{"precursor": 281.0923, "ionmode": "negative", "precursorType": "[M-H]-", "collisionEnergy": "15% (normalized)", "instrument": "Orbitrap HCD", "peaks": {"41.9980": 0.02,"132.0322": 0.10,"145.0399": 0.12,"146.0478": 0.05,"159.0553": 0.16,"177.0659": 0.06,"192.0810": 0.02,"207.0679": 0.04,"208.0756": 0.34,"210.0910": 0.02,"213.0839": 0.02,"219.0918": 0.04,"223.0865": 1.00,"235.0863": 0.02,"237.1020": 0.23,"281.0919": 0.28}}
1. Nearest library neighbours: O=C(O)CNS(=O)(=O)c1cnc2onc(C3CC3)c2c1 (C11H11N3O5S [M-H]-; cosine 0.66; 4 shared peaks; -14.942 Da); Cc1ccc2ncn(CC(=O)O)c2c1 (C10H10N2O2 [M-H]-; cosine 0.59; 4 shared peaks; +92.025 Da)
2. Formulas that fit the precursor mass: C13H18ClF3O (-0.9 ppm), C16H14N2O3 (-3.1 ppm), C10H19ClN2O5 (+4.7 ppm); 16 CHNOPSFCl formulas within 5 ppm
3. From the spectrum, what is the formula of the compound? C16H14N2O3
4. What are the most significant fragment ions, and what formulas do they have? 237.1020 C15H13N2O-; 223.0865 C14H11N2O-; 208.0756 C14H10NO-; 159.0553 C9H7N2O-; 145.0399 C8H5N2O-
5. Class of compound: Benzopyrazoles / Indazoles
6. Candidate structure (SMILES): O=C(O)COc1nn(Cc2ccccc2)c2ccccc12
7. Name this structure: bendazac
